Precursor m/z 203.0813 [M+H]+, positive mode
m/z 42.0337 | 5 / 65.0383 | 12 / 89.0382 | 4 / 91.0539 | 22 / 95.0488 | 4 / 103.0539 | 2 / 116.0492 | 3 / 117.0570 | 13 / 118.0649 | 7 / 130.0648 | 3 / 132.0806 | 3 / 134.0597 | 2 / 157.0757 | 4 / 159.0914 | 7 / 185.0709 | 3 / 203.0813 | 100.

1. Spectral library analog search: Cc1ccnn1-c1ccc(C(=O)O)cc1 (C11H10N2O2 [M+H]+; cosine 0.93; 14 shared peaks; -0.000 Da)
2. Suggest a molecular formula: C11H10N2O2
3. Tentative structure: O=C(O)c1cccc(-n2ccc(C)n2)c1
4. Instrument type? Orbitrap ID-X
5. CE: merged NCE 20/45/60
